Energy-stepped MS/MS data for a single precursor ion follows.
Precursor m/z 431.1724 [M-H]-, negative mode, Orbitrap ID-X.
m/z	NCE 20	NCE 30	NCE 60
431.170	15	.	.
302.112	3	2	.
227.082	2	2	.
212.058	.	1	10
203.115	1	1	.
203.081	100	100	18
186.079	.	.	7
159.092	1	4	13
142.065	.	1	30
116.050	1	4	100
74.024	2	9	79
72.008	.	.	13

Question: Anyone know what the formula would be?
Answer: C24H24N4O4
Question: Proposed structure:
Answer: C(=O)(Cc1c(-c2ccc(OC)cc2)n[nH]c1C)NC(Cc1c[nH]c2ccccc12)C(=O)O
